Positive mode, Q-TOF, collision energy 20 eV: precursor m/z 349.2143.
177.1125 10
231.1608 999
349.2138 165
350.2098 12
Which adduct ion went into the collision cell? [M+H]+. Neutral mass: 348.2062. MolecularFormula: C20H24N6. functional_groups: benzene ring; pyrrolidine; imidazole; pyrimidine. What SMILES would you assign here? c1ccc2c(c1)ncn2CC1CCCN1c1cc(NCC2CC2)ncn1.
